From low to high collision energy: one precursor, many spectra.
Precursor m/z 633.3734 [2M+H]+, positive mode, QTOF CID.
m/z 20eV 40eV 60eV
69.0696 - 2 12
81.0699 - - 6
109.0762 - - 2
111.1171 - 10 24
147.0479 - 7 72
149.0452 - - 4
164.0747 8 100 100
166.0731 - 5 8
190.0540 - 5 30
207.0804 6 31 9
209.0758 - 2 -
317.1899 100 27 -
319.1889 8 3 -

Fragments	190.0540 C7H12NO3S+, 164.0747 C6H14NO2S+, 147.0479 C6H11O2S+, 111.1171 C8H15+, 69.0696 C5H9+
Formula	C15H28N2O3S
Smiles	C1CCCC1C(C)(C)NC(=O)NCC1CCS(=O)(=O)CC1
Name	3-(2-cyclopentylpropan-2-yl)-1-[(1,1-dioxo-1lambda6-thian-4-yl)methyl]urea
